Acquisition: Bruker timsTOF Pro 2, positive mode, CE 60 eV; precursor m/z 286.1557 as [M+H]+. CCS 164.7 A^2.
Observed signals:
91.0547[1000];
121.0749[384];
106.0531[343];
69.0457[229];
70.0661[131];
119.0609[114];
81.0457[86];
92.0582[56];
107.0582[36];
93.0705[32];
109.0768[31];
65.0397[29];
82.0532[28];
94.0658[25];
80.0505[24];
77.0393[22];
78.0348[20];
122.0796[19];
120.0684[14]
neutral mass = 285.1477
precursor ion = C16H20N3O2+
fragments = 121.0749 C7H9N2+, 106.0531 C6H6N2+, 91.0547 C7H7+, 70.0661 C4H8N+, 69.0457 C3H5N2+
diagnostic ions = 91.0547 = benzyl/tropylium; 70.0661 = pyrrolinium (proline/pyrrolidine immonium)
formula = C16H19N3O2
rdbe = 9
groups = amide; methoxy; benzene ring; pyrrolidine; imidazole
smiles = COc1ccccc1CC(=O)N1CCCC1c1ncc[nH]1
name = 1-[2-(1H-imidazol-2-yl)pyrrolidin-1-yl]-2-(2-methoxyphenyl)ethan-1-one
